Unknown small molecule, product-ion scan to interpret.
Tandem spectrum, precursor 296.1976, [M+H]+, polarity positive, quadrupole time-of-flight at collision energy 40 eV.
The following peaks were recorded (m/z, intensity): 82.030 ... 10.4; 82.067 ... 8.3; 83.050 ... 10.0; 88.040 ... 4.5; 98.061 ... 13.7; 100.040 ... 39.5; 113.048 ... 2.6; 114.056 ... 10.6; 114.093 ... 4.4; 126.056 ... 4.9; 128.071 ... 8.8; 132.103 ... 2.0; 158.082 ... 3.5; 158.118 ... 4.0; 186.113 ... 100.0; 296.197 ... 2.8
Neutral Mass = 295.1896
Precursor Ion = C15H26N3O3+
Fragments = 186.113 C9H16NO3+; 100.040 C4H6NO2+; 98.061 C5H8NO+
Formula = C15H25N3O3
Rdbe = 5
Groups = amide, alcohol, methoxy, pyrrolidine, imidazole
Smiles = COC1CC(CO)N(C(=O)CCn2ccnc2C(C)C)C1
